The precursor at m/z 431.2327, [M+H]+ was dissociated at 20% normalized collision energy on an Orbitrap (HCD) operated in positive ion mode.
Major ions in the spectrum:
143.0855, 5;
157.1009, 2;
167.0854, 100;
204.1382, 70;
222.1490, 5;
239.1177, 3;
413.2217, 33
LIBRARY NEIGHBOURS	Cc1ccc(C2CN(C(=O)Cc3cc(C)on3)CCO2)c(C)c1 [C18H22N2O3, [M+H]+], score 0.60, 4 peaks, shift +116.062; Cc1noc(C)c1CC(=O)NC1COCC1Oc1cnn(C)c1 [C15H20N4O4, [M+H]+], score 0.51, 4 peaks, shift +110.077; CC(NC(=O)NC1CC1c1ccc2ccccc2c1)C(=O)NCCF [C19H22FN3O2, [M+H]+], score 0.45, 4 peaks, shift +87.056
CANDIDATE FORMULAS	C19H40ClFN2OS2 (-0.1 ppm), C27H30N2O3 (-0.5 ppm), C18H39ClN2O5S (-3.2 ppm); 55 CHNOPSFCl formulas within 5 ppm
FORMULA	C27H30N2O3
PRECURSOR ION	C27H31N2O3+
FRAGMENTS	413.2217 C27H29N2O2+, 222.1490 C13H20NO2+, 204.1382 C13H18NO+, 167.0854 C13H11+, 143.0855 C11H11+
SMILES	O=C(NCC(O)(c1ccccc1)C1CCOCC1)NC(c1ccccc1)c1ccccc1
